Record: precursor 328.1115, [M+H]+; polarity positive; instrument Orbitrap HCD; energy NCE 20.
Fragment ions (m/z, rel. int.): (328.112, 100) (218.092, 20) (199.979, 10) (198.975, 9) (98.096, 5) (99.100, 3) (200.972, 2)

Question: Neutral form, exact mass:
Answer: 327.1041
Question: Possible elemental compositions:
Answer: C17H17N3O2S (+0.2 ppm), C12H20F2NO5P (-1.5 ppm), C11H23Cl2N5S (-2.7 ppm), C15H22NO3PS (-4.8 ppm); 29 CHNOPSFCl formulas within 5 ppm
Question: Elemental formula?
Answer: C17H17N3O2S
Question: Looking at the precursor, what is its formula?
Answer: C17H18N3O2S+
Question: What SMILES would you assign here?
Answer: COc1cc2ncnc(N3CCc4sccc4C3)c2cc1OC
